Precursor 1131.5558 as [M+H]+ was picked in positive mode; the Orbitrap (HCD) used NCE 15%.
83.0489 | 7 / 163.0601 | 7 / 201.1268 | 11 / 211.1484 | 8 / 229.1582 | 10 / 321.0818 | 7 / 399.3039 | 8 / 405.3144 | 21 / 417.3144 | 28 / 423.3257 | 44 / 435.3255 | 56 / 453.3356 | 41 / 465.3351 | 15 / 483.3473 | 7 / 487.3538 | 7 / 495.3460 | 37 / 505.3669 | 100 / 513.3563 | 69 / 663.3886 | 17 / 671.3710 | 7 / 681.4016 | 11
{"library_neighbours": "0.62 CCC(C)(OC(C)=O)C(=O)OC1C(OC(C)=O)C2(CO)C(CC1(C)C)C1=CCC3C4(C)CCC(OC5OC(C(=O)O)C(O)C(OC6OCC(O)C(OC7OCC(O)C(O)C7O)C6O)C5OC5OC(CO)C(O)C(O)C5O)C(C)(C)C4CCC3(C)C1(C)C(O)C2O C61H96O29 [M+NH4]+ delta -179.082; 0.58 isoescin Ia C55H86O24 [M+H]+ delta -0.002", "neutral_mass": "1130.5509", "formula": "C55H86O24", "fragments": "681.4016 C40H57O9+; 513.3563 C32H49O5+; 495.3460 C32H47O4+; 483.3473 C31H47O4+; 163.0601 C6H11O5+", "class": "Prenol lipids / Terpene glycosides", "np_class": "Terpenoids > Triterpenoids > Oleanane triterpenoids", "smiles": "CC=C(C)C(=O)OC1C(OC(C)=O)C2(CO)C(O)CC3(C)C(=CCC4C5(C)CCC(OC6OC(C(=O)O)C(OC7OC(CO)C(O)C(O)C7O)C(O)C6OC6OC(CO)C(O)C(O)C6O)C(C)(CO)C5CCC43C)C2CC1(C)C", "name": "beta-Escin"}
